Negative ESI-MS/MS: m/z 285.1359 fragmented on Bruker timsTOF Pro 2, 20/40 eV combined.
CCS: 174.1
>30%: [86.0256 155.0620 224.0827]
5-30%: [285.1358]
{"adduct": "[M-H]-", "candidate_formulas": "C7H20ClFN8O (-0.3 ppm), C15H18N4O2 (+0.7 ppm), C14H23ClN2O2 (-5.7 ppm), C8H23FN6S2 (+7.7 ppm); 24 CHNOPSFCl formulas within 10 ppm", "formula": "C15H18N4O2", "smiles": "n1cncc(-c2ccc(C(C)NC(=O)NCCO)cc2)c1"}
